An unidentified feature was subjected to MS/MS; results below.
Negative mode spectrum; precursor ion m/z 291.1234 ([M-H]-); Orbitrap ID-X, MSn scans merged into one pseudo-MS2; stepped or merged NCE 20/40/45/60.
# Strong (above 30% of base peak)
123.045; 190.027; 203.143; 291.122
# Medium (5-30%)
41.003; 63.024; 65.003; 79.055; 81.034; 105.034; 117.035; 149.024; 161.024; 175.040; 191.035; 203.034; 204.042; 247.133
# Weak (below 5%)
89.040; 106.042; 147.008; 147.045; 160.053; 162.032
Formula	C16H20O5
Smiles	CC1CCCCCC(=O)c2c(O)cc(O)cc2CC(=O)O1
Name	Curvularin
Main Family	Trichocomaceae
